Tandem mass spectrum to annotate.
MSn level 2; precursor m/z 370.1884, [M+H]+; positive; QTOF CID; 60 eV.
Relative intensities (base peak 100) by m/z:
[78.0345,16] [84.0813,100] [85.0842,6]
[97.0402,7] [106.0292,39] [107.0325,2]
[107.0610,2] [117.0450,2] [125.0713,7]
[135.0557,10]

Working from [M+H]+: M = 370.1884 - 1.0073 = 369.1811 Da.
Candidate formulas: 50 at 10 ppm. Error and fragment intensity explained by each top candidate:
C16H24FN5O4 -0.3 ppm, 97%
C17H28N3O4P -1.7 ppm, 97%
C19H23N5O3 +2.8 ppm, 97%
Tie-break: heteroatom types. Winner C19H23N5O3 (+2.8 ppm, RDBE 11); runner-up C16H24FN5O4 needs more element kinds.
Breaking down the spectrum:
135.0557 C7H7N2O+, loss of C12H17N3O2
125.0713 C6H9N2O+, loss of C13H15N3O2
106.0292 C6H4NO+, loss of C13H20N4O2
97.0402 C4H5N2O+, loss of C15H19N3O2
84.0813 C5H10N+, loss of C14H14N4O3; tetrahydropyridinium (piperidine type)
78.0345 C5H4N+, loss of C14H20N4O3
Proposed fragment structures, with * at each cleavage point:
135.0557 *CNC(=O)c1cccnc1
125.0713 *c1nnc(C2CCC2)o1
106.0292 *C(=O)c1cccnc1
84.0813 *C1CCCCN1*
The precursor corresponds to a C19H23N5O3 species with structure O=C(NCC(=O)N1CCCCC1c1nnc(C2CCC2)o1)c1cccnc1.
